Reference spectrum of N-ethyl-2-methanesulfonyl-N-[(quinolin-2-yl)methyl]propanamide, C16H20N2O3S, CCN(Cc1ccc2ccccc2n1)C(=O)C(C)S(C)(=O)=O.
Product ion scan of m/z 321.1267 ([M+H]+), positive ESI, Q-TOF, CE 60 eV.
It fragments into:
#Ion m/z|INTENSITY
95.0605|35.0
115.0547|67.6
116.0520|32.9
128.0506|26.1
142.0656|62.3
143.0733|100.0
154.0657|25.4
156.0812|75.9
CCS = 168.1
